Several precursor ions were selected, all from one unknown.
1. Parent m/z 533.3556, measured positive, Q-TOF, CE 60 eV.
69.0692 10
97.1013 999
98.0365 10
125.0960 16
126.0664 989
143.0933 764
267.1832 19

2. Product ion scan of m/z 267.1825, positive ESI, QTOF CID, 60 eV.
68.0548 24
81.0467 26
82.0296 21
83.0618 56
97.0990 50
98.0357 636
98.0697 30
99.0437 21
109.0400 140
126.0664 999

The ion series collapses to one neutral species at 266.1742 from 533.3556 as [2M+H]+, 266.1752 from 267.1825 as [M+H]+.
Formula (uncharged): C13H22N4O2
Q: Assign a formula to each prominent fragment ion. from the [M+H]+ precursor, 126.0664 C5H8N3O+, 109.0400 C5H5N2O+, 98.0697 C4H8N3+, 98.0357 C3H4N3O+
Write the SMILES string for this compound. [nH]1[nH]c(CCCNC(=O)C2CCCCCC2)nc1=O
